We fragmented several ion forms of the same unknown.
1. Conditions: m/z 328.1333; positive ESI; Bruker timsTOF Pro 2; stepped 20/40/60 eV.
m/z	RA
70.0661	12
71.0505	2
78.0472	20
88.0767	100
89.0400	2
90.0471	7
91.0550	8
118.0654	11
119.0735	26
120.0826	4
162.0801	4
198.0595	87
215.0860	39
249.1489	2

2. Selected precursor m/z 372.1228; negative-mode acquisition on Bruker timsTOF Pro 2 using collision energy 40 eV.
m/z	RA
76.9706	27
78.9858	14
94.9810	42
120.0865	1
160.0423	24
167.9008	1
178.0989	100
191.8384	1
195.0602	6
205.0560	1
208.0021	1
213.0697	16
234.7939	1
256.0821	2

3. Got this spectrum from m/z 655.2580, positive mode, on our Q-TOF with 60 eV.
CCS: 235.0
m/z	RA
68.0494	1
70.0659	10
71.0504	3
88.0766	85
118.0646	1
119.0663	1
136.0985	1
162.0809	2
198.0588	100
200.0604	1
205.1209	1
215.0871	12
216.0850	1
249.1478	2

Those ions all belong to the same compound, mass 327.1260 from 328.1333 as [M+H]+; 327.1246 from 372.1228 as [M+HCOO]-; 327.1254 from 655.2580 as [2M+H]+.
Question: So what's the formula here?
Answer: C14H21N3O4S
Question: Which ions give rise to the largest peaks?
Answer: from the [2M+H]+ precursor, 198.0588 C9H12NO2S+; 88.0766 C4H10NO+; 70.0659 C4H8N+
Question: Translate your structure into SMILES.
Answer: CN(c1cccc(CNC(=O)NC2CC(O)C2)c1)S(C)(=O)=O
